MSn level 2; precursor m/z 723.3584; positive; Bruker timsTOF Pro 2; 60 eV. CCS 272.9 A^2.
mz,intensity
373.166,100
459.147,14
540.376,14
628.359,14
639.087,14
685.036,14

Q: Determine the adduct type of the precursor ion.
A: [2M+Na]+
Q: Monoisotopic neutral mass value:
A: 350.1855
Q: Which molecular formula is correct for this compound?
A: C19H22N6O
